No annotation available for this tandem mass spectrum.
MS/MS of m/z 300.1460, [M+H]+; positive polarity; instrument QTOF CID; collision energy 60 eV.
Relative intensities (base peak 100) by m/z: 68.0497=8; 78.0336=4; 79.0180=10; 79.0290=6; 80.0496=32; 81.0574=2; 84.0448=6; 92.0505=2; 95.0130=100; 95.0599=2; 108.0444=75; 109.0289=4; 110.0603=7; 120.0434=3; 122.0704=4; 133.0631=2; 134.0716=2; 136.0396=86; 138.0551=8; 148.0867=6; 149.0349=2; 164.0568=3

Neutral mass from [M+H]+: 300.1460 - 1.0073 = 299.1387 Da.
Accurate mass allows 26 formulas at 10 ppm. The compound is C15H17N5O2 (+1.7 ppm, 10 rings plus double bonds).
Fragments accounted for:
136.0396 C7H6NO2+, loss of C8H12N4
108.0444 C6H6NO+, loss of C9H12N4O
80.0496 C5H6N+, loss of C10H12N4O2
79.0180 C5H3O+, loss of C10H15N5O
68.0497 C4H6N+, loss of C11H12N4O2
These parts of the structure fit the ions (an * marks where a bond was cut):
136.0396 *C(=O)c1ccc(=O)n(C)c1
108.0444 *c1ccc(=O)n(C)c1
Verdict: 1-methyl-5-[4-(pyrimidin-2-yl)piperazine-1-carbonyl]-1,2-dihydropyridin-2-one, formula C15H17N5O2, SMILES Cn1cc(C(=O)N2CCN(c3ncccn3)CC2)ccc1=O.
